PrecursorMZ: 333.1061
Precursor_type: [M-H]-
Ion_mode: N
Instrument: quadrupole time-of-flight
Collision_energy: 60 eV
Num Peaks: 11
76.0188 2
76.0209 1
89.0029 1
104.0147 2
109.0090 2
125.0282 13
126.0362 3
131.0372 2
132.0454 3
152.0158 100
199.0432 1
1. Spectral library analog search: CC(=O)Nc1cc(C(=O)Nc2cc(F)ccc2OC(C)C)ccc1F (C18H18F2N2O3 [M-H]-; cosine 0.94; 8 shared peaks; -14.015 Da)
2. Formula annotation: C17H16F2N2O3
3. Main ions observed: 152.0158 C7H3FNO2-, 125.0282 C6H4FNO-
4. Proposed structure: CCOc1ccc(F)cc1NC(=O)c1ccc(F)c(NC(C)=O)c1
